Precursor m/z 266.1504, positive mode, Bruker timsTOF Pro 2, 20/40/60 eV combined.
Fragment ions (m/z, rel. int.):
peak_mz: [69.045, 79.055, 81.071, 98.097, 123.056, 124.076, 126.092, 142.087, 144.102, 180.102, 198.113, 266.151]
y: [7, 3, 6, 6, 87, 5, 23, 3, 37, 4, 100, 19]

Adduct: [M+H]+
Formula: C13H19N3O3
Precursor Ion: C13H20N3O3+
Smiles: C1CN(C(=O)CCn2cccn2)C(C)CC1C(=O)O
